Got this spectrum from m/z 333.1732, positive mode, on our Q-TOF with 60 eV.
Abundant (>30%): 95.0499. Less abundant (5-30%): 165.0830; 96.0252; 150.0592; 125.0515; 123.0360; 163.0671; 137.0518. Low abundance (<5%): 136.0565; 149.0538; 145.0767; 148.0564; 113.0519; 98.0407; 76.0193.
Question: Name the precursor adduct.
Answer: [M+H]+
Question: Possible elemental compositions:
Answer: C16H26ClFN2O2 (-2.3 ppm), C17H21FN4O2 (+3.2 ppm), C12H22ClFN8 (+5.8 ppm), C11H26ClFN4O4 (+9.8 ppm); 39 CHNOPSFCl formulas within 10 ppm
Question: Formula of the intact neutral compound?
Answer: C17H21FN4O2
Question: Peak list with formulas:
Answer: 165.0830 C9H10FN2+; 150.0592 C8H7FN2+; 96.0252 C5H3FN+
Question: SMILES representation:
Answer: Cc1ccc(CN(C)C(=O)NC2CCN(c3ncccc3F)C2)o1
